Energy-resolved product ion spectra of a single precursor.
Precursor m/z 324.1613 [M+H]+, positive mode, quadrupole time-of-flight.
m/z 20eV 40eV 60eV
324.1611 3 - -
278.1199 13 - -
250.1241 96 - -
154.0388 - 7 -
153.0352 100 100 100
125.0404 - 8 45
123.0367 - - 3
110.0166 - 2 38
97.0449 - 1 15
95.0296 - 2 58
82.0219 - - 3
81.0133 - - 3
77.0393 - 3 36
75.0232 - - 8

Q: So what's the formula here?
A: C17H22FNO4
Q: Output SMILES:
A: CCOC(=O)C1(NC(=O)c2ccc(OC)c(F)c2)CCCCC1
